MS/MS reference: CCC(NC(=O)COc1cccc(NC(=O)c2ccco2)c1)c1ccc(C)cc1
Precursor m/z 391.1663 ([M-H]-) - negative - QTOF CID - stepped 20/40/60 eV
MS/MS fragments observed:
mz:134.025 ab:0.454 [C7H4NO2-],
mz:172.040 ab:0.052 [C10H6NO2-],
mz:173.048 ab:0.047 [C10H7NO2-],
mz:200.035 ab:0.083 [C11H6NO3-],
mz:201.043 ab:0.076,
mz:202.051 ab:0.166 [C11H8NO3-],
mz:323.142 ab:0.046 [C19H19N2O3-],
mz:391.167 ab:1.000 [C23H23N2O4-]
CCS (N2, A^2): 195.7
